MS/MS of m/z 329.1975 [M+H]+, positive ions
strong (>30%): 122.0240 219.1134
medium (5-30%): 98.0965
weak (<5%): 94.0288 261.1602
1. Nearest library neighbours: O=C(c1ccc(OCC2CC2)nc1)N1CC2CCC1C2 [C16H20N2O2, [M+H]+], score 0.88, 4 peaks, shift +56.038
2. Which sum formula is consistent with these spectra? C18H24N4O2
3. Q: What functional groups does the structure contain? amide; pyridine; piperidine; pyrazole
4. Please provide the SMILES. C1(Cn2cccn2)CCCCN1C(=O)c1ccc(OC(C)C)nc1
5. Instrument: Bruker timsTOF Pro 2
6. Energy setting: 40 eV
7. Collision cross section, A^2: 184.8
